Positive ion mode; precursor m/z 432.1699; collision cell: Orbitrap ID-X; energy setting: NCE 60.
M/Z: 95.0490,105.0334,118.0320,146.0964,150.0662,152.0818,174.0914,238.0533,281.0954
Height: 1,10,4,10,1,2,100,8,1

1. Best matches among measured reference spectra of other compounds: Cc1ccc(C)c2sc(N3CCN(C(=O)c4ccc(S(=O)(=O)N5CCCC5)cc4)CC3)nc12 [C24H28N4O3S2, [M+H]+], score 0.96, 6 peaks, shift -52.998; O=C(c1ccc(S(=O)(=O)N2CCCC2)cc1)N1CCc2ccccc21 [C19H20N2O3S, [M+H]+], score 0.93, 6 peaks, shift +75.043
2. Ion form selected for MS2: [M+H]+
3. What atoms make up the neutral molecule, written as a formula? C20H25N5O4S
4. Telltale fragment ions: 105.0334 = benzoyl
5. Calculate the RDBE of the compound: 11
6. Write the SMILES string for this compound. COc1ccc(N2CCN(C(=O)c3ccc(S(=O)(=O)N4CCCC4)cc3)CC2)nn1
